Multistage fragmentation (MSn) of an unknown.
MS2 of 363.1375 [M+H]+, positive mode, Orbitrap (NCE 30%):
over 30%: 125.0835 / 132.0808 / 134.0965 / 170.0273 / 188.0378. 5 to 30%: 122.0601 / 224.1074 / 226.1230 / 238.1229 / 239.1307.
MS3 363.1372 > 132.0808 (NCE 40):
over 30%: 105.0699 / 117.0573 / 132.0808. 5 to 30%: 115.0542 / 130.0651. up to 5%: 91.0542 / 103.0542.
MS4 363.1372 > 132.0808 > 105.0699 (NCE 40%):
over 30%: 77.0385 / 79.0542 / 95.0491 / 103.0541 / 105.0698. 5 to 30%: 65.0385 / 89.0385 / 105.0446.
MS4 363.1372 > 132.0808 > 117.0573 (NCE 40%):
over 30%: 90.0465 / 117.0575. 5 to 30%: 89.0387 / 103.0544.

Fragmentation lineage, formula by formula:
C18H23N2O4S+ -(C9H13NO4S)-> C9H10N+ -(CHN)-> C8H9+
C18H23N2O4S+ -(C9H13NO4S)-> C9H10N+ -(CH3)-> C8H7N+
- What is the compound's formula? C18H22N2O4S
- Structure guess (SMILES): C1c2ccccc2CCN1C(=O)C1CCS(=O)(=O)C12CN(C(C)=O)C2
